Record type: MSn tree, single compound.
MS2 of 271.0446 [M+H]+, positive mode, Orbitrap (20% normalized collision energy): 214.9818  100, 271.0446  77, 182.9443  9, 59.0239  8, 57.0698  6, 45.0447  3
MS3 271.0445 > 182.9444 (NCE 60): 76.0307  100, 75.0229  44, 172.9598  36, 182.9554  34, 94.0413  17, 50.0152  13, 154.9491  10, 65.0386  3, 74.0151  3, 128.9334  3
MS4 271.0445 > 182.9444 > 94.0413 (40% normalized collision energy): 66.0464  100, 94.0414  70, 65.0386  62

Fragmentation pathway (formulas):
C11H16BrN2O+ -(C4H12N2)-> C7H4BrO+
Question: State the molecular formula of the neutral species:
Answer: C11H15BrN2O
Question: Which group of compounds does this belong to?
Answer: Benzene and substituted derivatives / Benzoic acids and derivatives
Question: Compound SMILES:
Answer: c1(C(=O)NNCCCC)ccc(Br)cc1
